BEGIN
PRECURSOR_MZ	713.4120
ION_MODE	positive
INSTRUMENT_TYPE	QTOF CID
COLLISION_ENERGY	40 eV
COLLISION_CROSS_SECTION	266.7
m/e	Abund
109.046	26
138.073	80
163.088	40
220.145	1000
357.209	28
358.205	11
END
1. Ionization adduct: [2M+H]+
2. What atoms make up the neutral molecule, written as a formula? C20H25FN4O
